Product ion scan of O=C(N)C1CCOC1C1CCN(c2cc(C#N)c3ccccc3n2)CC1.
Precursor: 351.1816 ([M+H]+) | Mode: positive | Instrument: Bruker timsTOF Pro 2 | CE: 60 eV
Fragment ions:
153.0452 100
182.0718 95
91.0542 11
155.0606 11
79.0543 8
77.0388 7
196.0872 6
169.0681 6
194.0711 6
234.1028 5
126.0340 5
81.0698 4
208.0870 4
170.0720 4
232.0866 4
246.1029 3
Ion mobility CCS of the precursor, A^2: 182.3
